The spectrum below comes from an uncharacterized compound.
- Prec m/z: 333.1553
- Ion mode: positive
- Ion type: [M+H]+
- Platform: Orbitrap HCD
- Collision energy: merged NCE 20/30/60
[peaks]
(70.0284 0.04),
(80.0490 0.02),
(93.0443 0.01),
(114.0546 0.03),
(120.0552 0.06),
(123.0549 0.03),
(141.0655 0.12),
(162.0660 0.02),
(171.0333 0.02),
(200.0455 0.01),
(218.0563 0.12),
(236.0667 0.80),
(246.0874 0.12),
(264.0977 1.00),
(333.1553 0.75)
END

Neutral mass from [M+H]+: 333.1553 - 1.0073 = 332.1480 Da.
5 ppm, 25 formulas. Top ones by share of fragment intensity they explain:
C14H22F2N4OS -0.6 ppm, 94%
C16H20N4O4 -1.3 ppm, 99%
C8H22ClFN8O3 -2.2 ppm, 86%
Anyone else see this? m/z 114.0546 fits C5H8NO2+ from C16H20N4O4 but nothing from C14H22F2N4OS.
C16H20N4O4 accounts for the largest share of fragment intensity and is selected (-1.3 ppm, RDBE 9).
Product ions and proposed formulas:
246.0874 C12H12N3O3+, loss of morpholine (C4H9NO)
218.0563 C10H8N3O3+, loss of C6H13NO
114.0546 C5H8NO2+, loss of C11H13N3O2
70.0284 C3H4NO+, loss of C13H17N3O3
Cleaved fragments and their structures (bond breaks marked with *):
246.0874 *C(=O)c1cc2nc(C)c(C(=O)OCC)c(C)n2n1
218.0563 *OC(=O)c1c(C)nc2cc(C(*)=O)nn2c1C
114.0546 *C(=O)N1CCOCC1
Record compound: ethyl 5,7-dimethyl-2-(4-morpholinylcarbonyl)pyrazolo[1,5-a]pyrimidine-6-carboxylate [C16H20N4O4] CCOC(=O)c1c(C)nc2cc(C(=O)N3CCOCC3)nn2c1C
